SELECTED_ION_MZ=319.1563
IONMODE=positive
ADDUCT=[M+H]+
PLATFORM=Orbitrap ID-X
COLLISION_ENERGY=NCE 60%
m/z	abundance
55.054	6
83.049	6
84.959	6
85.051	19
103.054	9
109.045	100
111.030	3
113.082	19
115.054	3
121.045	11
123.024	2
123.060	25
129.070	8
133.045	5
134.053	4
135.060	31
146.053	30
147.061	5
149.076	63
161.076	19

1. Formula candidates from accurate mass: C16H19FN4O2 (-0.6 ppm), C19H18N4O (+3.0 ppm), C15H26O5S (-3.4 ppm); 20 CHNOPSFCl formulas within 5 ppm
2. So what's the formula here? C16H19FN4O2
3. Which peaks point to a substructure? 109.045 = fluorobenzyl
4. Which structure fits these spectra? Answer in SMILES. CCn1cnnc1NC(=O)C1(c2cccc(F)c2)CCOCC1
